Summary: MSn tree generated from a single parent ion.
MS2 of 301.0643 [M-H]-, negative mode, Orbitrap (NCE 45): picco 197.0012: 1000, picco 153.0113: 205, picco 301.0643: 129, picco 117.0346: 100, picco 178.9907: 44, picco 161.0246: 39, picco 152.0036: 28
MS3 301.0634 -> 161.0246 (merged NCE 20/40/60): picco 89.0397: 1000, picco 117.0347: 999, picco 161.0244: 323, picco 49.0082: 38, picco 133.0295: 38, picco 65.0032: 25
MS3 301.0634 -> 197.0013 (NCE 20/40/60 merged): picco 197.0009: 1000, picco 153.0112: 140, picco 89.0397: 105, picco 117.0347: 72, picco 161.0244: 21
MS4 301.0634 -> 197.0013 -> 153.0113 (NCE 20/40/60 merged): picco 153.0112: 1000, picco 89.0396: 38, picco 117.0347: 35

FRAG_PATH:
C17H14ClO3- -(C8H9Cl)-> C9H5O3-
C17H14ClO3- -(C8H8)-> C9H6ClO3- -(CO2)-> C8H6ClO-
FORMULA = C17H15ClO3
SMILES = Clc1ccc(C=CC(=O)OCCc2ccccc2)cc1O
